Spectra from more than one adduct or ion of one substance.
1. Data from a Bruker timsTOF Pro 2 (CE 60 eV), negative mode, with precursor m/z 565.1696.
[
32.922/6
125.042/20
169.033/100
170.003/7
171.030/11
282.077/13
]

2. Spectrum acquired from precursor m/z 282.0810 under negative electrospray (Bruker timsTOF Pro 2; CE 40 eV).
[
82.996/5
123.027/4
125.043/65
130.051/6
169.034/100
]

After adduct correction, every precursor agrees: 283.0884 from 565.1696 as [2M-H]-, 283.0883 from 282.0810 as [M-H]-.
Formula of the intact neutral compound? C13H17NO4S. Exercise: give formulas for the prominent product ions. from the [2M-H]- precursor, 125.042 C7H9S-. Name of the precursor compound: 4-[2-methyl-3-(thiophen-2-yl)propanoyl]morpholine-3-carboxylic acid. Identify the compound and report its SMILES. C(C)(Cc1cccs1)C(=O)N1CCOCC1C(=O)O.
